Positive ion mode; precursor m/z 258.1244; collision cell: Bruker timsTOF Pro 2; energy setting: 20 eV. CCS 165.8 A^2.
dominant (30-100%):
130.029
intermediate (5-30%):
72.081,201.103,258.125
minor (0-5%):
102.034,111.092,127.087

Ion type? [M+H]+
Monoisotopic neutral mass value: 257.1164
Precursor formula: C14H16N3O2+
Fragmentation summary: 201.103 C12H13N2O+, 130.029 C8H4NO+, 111.092 C6H11N2+, 102.034 C7H4N+, 72.081 C4H10N+
Interpret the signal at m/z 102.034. C7H4N+
Identify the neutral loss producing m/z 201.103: C2H3NO
Composition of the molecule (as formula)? C14H15N3O2
Unsaturation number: 9
Groups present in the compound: amide, lactam, nitrile, benzene ring, piperazine
Putative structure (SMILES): CC1CN(C(=O)c2cccc(C#N)c2)CC(=O)N1C
